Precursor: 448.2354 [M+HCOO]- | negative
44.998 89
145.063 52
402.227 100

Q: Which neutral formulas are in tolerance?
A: C24H29N5O (0.0 ppm), C21H38FNOS2 (-1.7 ppm), C17H35F2NO7 (-2.4 ppm), C13H32ClF2N9O (-3.6 ppm); 24 CHNOPSFCl formulas within 5 ppm
Q: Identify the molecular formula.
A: C24H29N5O
Q: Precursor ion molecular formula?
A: C25H30N5O3-
Q: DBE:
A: 13
Q: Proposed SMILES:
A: O=C(CCc1c[nH]c2ccccc12)Nc1ccc2c(c1)nc(C)n2CCCN(C)C
Q: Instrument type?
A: Orbitrap ID-X
Q: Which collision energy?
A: NCE 15/20/60 merged
